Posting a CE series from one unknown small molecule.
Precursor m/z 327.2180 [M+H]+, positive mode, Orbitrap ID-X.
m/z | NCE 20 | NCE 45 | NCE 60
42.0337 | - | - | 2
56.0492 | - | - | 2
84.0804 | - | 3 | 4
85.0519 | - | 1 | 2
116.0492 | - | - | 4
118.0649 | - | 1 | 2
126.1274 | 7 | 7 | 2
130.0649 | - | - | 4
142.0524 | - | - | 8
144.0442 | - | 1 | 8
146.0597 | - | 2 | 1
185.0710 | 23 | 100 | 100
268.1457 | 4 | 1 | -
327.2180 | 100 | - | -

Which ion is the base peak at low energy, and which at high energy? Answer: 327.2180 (C19H27N4O+) and 185.0710 (C11H9N2O+), respectively.
- Identify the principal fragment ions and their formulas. 185.0710 C11H9N2O+
- Which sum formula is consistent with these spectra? C19H26N4O
- Write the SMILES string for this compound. CC(C)N1CCC(NC(=O)c2cn(C)nc2-c2ccccc2)CC1
- Record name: 1-methyl-3-phenyl-N-[1-(propan-2-yl)piperidin-4-yl]-1H-pyrazole-4-carboxamide
